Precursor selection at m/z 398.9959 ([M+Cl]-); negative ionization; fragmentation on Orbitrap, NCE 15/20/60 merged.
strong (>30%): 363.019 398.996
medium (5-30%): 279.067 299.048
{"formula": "C12H20Cl4N2O2", "precursor_ion": "C12H20Cl5N2O2-", "fragments": "363.019 C12H19Cl4N2O2-; 299.048 C11H18Cl3N2O-; 279.067 C11H17Cl2N2O2-", "neutral_losses": "ClH (hydrogen chloride) to 363.019", "smiles": "O=C(NCCCCCCCCNC(=O)C(Cl)Cl)C(Cl)Cl"}
